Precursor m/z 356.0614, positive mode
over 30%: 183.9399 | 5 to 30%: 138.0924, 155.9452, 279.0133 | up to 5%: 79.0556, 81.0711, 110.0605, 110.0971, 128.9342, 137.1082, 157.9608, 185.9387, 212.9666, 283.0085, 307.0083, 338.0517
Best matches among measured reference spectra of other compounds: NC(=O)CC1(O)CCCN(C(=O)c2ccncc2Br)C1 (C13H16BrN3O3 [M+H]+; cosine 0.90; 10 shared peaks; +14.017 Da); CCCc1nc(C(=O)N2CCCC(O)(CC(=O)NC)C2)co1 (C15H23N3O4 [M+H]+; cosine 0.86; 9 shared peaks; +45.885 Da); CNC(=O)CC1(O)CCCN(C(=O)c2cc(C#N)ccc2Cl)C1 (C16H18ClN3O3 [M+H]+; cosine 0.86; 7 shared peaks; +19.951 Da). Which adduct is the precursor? [M+H]+. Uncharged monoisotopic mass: 355.0532. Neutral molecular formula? C14H18BrN3O3. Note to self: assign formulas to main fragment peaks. 283.0085 C11H12BrN2O2+; 279.0133 C12H12BrN2O+; 183.9399 C6H3BrNO+; 155.9452 C5H3BrN+; 138.0924 C8H12NO+. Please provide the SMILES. CNC(=O)CC1(O)CCCN(C(=O)c2ccncc2Br)C1. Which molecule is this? 2-[1-(3-bromopyridine-4-carbonyl)-3-hydroxypiperidin-3-yl]-N-methylacetamide. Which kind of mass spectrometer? Bruker timsTOF Pro 2. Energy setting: 40 eV. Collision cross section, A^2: 168.9.
